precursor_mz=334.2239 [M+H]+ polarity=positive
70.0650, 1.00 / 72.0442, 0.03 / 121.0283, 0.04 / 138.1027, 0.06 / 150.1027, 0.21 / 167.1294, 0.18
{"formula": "C17H27N5O2", "diagnostic_ions": "70.0650 = pyrrolinium (proline/pyrrolidine immonium)", "smiles": "CCCC(=O)N1CCCC1C(=O)NCc1nnc2n1CCCCC2", "instrument": "Orbitrap ID-X", "collision_energy": "NCE 60%"}
